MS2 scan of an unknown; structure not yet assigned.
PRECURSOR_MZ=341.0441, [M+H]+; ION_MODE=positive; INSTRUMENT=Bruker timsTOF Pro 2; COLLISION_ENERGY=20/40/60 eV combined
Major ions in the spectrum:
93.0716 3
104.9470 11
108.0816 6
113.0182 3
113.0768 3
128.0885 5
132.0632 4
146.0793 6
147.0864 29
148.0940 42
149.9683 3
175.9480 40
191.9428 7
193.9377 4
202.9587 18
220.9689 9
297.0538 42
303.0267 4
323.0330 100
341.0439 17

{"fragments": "323.0330 C11H13F2N2O3S2+, 297.0538 C10H15F2N2O2S2+, 220.9689 C5H5N2O4S2+, 191.9428 C4H2NO4S2+, 148.0940 C7H12F2N+, 146.0793 C7H10F2N+, 132.0632 C6H8F2N+, 128.0885 C7H11FN+", "formula": "C11H14F2N2O4S2", "groups": "carboxylic acid, sulfonamide, piperidine", "smiles": "FC1(F)C(C)CN(S(=O)(=O)c2csnc2C(=O)O)CC1C"}
